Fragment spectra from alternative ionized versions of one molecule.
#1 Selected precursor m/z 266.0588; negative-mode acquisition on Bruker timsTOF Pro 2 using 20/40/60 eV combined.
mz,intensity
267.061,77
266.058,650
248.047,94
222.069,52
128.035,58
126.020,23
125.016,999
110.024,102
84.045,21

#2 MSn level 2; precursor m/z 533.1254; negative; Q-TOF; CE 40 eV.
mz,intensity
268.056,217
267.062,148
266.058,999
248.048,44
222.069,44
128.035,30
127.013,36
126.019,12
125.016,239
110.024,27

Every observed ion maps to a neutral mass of 267.0661 from 266.0588 as [M-H]-; 267.0663 from 533.1254 as [2M-H]-.
Formula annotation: C13H14ClNO3. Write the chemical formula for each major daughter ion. from the [M-H]- precursor, 248.047 C13H11ClNO2-, 222.069 C12H13ClNO-, 128.035 C5H6NO3-, 125.016 C7H6Cl-, 110.024 C5H4NO2-. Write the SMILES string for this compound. O=C(O)C1CC1C(=O)NCCc1ccccc1Cl. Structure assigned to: 2-{[2-(2-chlorophenyl)ethyl]carbamoyl}cyclopropane-1-carboxylic acid.
